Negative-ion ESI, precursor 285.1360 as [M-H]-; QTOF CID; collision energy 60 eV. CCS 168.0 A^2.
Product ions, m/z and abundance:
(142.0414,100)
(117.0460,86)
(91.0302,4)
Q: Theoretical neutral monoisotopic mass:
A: 286.1430
Q: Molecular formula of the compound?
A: C15H18N4O2
Q: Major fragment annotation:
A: 142.0414 C8H4N3-; 117.0460 C7H5N2-
Q: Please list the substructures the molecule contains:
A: amide; pyridine; piperidine
Q: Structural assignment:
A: C1(C(N)=O)CC(C)CCN1C(=O)c1cc2cccnc2[nH]1
